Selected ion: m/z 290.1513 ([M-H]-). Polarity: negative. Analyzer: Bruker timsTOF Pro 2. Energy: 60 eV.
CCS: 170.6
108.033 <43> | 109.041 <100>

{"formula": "C15H21N3O3", "fragments": "109.041 C5H5N2O-, 108.033 C5H4N2O-", "smiles": "CCCC(=O)N1CCCCC1C(=O)Nc1cnccc1O", "name": "1-butanoyl-N-(4-hydroxypyridin-3-yl)piperidine-2-carboxamide"}
